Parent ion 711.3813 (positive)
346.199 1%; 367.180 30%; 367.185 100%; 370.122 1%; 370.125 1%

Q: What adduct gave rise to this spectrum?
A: [2M+Na]+
Q: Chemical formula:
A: C17H24N6O2
Q: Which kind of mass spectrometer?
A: Bruker timsTOF Pro 2
Q: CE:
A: 40 eV
Q: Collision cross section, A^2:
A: 266.0
